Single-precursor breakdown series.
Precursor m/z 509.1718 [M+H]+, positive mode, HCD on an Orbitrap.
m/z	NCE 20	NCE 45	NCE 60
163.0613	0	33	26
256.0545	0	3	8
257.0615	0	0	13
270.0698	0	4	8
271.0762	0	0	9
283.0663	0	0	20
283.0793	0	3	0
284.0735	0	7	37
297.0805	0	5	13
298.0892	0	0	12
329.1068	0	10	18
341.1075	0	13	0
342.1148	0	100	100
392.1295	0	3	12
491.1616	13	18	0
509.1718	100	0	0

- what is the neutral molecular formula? C23H24N8O4S
- Assigned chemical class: Pyrimidines and pyrimidine derivatives
- Please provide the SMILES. COc1ccc(-c2nc(N3CCOCC3)c3sc(CN(C)c4ncc(C(=O)NO)cn4)cc3n2)cn1
